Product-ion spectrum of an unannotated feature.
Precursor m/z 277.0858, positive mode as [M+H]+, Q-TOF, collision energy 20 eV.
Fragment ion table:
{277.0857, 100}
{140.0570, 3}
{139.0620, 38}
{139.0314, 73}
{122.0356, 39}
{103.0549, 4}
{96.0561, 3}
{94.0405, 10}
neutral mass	276.0778
precursor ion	C13H14ClN4O+
fragments	139.0620 C5H7N4O+; 139.0314 C8H8Cl+; 122.0356 C5H4N3O+; 103.0549 C8H7+; 94.0405 C4H4N3+
formula	C13H13ClN4O
rdbe	9
groups	amide; benzene ring; aryl chloride
smiles	CC(NC(=O)c1nccnc1N)c1cccc(Cl)c1
name	3-amino-N-[1-(3-chlorophenyl)ethyl]pyrazine-2-carboxamide
